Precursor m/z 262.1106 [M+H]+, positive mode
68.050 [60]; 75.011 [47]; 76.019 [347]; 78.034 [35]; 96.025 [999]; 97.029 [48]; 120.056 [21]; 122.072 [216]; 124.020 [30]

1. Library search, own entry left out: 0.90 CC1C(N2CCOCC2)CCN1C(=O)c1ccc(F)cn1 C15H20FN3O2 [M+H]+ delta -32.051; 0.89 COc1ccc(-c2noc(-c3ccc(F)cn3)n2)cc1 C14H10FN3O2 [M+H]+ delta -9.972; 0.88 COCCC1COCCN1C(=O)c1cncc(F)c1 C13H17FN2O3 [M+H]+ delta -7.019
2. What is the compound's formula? C12H12FN5O
3. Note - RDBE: 9
4. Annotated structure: O=C(NC1CCCn2ncnc21)c1cncc(F)c1
5. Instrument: Bruker timsTOF Pro 2
6. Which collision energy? 60 eV
7. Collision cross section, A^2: 159.1
